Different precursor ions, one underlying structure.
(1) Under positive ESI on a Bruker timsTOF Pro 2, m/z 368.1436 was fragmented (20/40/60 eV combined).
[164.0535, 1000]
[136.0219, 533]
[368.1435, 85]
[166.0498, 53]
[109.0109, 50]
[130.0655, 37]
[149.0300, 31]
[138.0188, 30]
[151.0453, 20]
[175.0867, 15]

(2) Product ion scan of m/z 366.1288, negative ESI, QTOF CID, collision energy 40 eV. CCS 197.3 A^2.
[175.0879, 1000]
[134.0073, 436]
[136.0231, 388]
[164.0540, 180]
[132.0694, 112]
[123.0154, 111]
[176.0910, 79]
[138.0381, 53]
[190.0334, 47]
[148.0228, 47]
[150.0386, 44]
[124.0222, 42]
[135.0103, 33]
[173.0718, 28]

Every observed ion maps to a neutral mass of 367.1363 from 368.1436 as [M+H]+, 367.1361 from 366.1288 as [M-H]-.
formula: C20H21N3O2S
fragments: from the [M-H]- precursor, 175.0879 C10H11N2O-; 164.0540 C9H10NS-; 136.0231 C7H6NS-; 134.0073 C7H4NS-; 132.0694 C8H8N2-
smiles: CC(=O)N1CCc2cc(NC(=O)CN3CCSc4ccccc43)ccc21
